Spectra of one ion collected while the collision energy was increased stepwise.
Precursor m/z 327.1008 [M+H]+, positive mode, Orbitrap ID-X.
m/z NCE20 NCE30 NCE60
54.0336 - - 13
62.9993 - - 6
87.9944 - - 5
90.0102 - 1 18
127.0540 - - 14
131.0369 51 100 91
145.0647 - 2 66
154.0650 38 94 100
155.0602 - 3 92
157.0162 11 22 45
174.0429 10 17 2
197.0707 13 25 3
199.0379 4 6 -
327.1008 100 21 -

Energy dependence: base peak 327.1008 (C17H16ClN4O+) at low CE -> 154.0650 (C11H8N+) at high CE.
{"fragments": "197.0707 C12H9N2O+, 174.0429 C6H9ClN3O+, 157.0162 C6H6ClN2O+, 154.0650 C11H8N+, 131.0369 C5H8ClN2+, 127.0540 C10H7+", "formula": "C17H15ClN4O", "smiles": "Cc1nn(C)c(C(=O)NN=Cc2cccc3ccccc23)c1Cl"}
